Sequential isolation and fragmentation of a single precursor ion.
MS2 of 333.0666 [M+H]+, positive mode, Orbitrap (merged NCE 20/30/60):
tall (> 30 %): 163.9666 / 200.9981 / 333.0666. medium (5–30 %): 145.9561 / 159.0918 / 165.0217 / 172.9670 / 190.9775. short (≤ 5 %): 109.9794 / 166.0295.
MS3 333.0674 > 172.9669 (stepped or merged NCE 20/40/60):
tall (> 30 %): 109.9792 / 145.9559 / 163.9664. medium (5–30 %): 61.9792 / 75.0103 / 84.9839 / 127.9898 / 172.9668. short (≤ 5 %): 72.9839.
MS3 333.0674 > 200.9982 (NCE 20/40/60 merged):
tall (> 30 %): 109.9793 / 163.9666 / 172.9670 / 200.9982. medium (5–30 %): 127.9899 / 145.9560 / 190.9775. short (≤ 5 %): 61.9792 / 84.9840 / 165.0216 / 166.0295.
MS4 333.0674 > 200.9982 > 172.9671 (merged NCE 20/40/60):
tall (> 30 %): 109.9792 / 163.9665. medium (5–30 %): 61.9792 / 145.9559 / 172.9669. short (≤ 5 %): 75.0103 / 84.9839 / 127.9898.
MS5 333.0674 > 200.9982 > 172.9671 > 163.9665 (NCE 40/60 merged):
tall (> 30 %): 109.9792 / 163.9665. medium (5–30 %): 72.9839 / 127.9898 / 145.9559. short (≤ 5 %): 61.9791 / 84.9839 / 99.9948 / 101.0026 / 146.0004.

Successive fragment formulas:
C16H15Cl2N4+ -(C10H12N2)-> C6H3Cl2N2+
C16H15Cl2N4+ -(C8H8N2)-> C8H7Cl2N2+ -(C2H4)-> C6H3Cl2N2+
Q: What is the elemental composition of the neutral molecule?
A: C16H14Cl2N4
Q: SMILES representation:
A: Cc1nc2ccccc2n1C1CN(c2ncc(Cl)cc2Cl)C1
